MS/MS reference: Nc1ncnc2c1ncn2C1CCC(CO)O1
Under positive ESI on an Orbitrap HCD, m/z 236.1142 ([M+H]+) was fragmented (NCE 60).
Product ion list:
55.054 59 C4H7+
57.033 52 C3H5O+
94.040 52
119.035 124 C5H3N4+
136.062 999 C5H6N5+
137.046 67
